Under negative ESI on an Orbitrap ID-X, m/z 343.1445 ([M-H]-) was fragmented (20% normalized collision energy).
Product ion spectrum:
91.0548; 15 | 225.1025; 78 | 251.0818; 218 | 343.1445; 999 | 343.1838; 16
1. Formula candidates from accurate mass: C12H26F2N4OS2 (+0.5 ppm), C22H20N2O2 (-2.0 ppm), C14H22ClFN6O (-2.9 ppm); 32 CHNOPSFCl formulas within 5 ppm
2. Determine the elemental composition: C22H20N2O2
3. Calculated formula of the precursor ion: C22H19N2O2-
4. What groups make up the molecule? amide; benzene ring
5. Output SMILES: Cc1ccccc1C(=O)Nc1cccc(NC(=O)Cc2ccccc2)c1
